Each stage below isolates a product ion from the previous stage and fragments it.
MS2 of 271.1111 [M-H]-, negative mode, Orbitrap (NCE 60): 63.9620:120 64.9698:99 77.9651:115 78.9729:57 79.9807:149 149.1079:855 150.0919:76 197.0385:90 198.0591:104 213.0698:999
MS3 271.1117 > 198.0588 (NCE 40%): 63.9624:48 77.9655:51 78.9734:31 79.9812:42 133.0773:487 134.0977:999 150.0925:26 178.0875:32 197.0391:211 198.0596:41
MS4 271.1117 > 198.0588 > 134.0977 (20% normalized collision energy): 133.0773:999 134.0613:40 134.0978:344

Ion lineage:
C12H19N2O3S- -(C3H7NO)-> C9H12NO2S- -(O2S)-> C9H12N-
Formula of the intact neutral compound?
C12H20N2O3S
Candidate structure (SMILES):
CC(O)CNS(=O)(=O)c1ccc(C(C)(C)C)nc1
